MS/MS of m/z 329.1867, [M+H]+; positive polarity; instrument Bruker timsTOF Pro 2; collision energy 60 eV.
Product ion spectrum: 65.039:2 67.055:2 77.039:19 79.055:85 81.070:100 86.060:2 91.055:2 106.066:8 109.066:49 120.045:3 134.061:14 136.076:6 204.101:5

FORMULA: C19H24N2O3
SMILES: O=C(NCCCC(=O)N1CCOc2ccccc21)C1C2CCCC21
NAME: N-[4-(3,4-dihydro-2H-1,4-benzoxazin-4-yl)-4-oxobutyl]bicyclo[3.1.0]hexane-6-carboxamide
